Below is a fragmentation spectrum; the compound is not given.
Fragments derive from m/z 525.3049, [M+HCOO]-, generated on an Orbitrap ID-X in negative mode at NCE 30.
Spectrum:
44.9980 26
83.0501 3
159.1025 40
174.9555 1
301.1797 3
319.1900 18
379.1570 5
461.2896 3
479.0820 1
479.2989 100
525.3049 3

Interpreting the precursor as [M+HCOO]- gives M = 525.3049 - 44.9982, i.e. 480.3067 Da.
38 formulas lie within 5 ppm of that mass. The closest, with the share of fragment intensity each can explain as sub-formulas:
C16H37F5N10O -1.0 ppm, 99%
C28H45FO3S -1.3 ppm, 99%
C26H39F3N4O -1.9 ppm, 99%
C27H44O7 -4.2 ppm, 96%
Equal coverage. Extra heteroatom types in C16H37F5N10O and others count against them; C27H44O7 stands (-4.2 ppm, RDBE 6).
Assigned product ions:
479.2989 C27H43O7-, loss of formic acid from the adduct (CH2O2)
461.2896 C27H41O6-, loss of CH4O3
319.1900 C19H27O4-, loss of C9H18O5
159.1025 C8H15O3-, loss of C20H30O6
Observed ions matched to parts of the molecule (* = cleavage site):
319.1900 *C1CCC2(O)C3=CC(=O)C4CC(O)C(O)CC4(C)C3CCC12C
159.1025 *C(C)(O)C(O)CCC(C)(C)O
Name: 20-HYDROXYECDYSONE; Formula: C27H44O7; SMILES: CC(C)(O)CCC(O)C(C)(O)C1CCC2(O)C3=CC(=O)C4CC(O)C(O)CC4(C)C3CCC12C
